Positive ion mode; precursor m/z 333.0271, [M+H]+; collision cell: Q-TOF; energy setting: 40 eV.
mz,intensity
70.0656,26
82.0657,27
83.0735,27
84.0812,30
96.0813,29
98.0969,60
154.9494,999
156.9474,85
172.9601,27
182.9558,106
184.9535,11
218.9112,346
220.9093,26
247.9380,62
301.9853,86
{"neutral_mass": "332.0194", "formula": "C12H17BrN2O2S", "smiles": "CNCC1CCCN1S(=O)(=O)c1cccc(Br)c1", "name": "{[1-(3-bromobenzenesulfonyl)pyrrolidin-2-yl]methyl}(methyl)amine"}
